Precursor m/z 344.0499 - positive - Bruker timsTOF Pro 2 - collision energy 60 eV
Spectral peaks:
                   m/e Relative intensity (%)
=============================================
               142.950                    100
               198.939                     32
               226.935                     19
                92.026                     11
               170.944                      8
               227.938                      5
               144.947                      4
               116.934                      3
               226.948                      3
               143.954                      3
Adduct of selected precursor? [M+H]+. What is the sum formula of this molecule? C14H18BrNO4. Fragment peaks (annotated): 226.935 C8H4BrO3+, 198.939 C7H4BrO2+, 170.944 C6H4BrO+, 92.026 C6H4O+. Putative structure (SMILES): COCC(NC(=O)c1cc(Br)cc(C(=O)O)c1)C(C)C.
